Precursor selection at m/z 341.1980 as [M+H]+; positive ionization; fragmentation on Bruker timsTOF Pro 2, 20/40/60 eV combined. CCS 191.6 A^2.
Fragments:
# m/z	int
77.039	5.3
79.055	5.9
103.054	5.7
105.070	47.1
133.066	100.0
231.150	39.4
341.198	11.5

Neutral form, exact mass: 340.1899
Molecular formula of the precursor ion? C19H25N4O2+
Which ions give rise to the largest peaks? 231.150 C14H19N2O+; 133.066 C9H9O+; 105.070 C8H9+
Give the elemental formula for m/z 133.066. C9H9O+
What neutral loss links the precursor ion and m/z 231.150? C5H6N2O
Which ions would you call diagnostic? 77.039 = phenyl
Best-fit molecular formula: C19H24N4O2
Sum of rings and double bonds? 10
Substructures: amide; tertiary amine; benzene ring; piperazine
Resolved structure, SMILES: Cc1cccc(C(=O)N2CCN(Cc3noc(C4CC4)n3)CC2)c1C
